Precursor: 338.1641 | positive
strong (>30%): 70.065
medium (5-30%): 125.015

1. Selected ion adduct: [M+H]+
2. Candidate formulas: C17H24ClN3O2 (+3.3 ppm), C15H20FN5O3 (+5.4 ppm), C10H18F3N9O (-5.4 ppm), C13H28N3O3PS (-6.2 ppm); 37 CHNOPSFCl formulas within 10 ppm
3. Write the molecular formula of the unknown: C17H24ClN3O2
4. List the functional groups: amide, urea, benzene ring, pyrrolidine, aryl chloride
5. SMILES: CNC(=O)C1CCCN1C(=O)NCC(C)(C)c1cccc(Cl)c1
6. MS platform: Bruker timsTOF Pro 2
7. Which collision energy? 60 eV
8. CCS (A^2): 177.9
